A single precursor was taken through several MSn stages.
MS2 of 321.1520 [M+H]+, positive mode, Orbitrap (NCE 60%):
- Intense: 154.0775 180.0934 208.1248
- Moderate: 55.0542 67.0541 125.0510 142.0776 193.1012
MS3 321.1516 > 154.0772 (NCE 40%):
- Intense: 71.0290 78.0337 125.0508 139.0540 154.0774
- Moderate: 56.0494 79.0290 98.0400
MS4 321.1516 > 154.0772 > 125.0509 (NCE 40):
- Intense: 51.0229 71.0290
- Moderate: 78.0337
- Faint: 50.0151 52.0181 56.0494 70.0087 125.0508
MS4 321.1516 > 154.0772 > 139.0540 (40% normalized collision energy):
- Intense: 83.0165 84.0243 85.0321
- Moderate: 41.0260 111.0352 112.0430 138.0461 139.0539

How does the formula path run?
C16H19F2N4O+ -(C9H10FNO)-> C7H9FN3+ -(CH3N)-> C6H6FN2+
C16H19F2N4O+ -(C9H10FNO)-> C7H9FN3+ -(CH3)-> C6H6FN3+
Formula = C16H18F2N4O
Smiles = CCc1ncnc(N2CCC(COc3ccc(F)cn3)C2)c1F
